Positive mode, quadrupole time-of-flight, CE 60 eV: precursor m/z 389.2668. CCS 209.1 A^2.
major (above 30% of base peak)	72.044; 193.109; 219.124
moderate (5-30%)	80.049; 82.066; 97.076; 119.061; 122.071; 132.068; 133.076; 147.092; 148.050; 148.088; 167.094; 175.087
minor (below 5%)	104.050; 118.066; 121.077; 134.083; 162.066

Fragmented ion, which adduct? [M+H]+. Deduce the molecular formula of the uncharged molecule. C20H32N6O2. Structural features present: amide; tertiary amine; aniline nitrogen; piperazine. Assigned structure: CN(C)C(=O)c1ccc(N2CCN(CC(=O)N(C)C3CCCCC3)CC2)nn1.
